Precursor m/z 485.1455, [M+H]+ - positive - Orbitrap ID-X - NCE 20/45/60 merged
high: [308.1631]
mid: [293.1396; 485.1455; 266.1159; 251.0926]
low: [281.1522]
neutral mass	484.1381
formula	C24H22F2N4O3S
fragments	293.1396 C17H17N4O+
class	Phenylbenzimidazoles
smiles	CC(C)NC(=O)c1ccc(-c2nc3cc(NS(=O)(=O)c4cc(F)cc(F)c4)ccc3n2C)cc1
name	4-[5-(3,5-DIFLUOROBENZENESULFONAMIDO)-1-METHYL-1H-1,3-BENZODIAZOL-2-YL]-N-(PROPAN-2-YL)BENZAMIDE
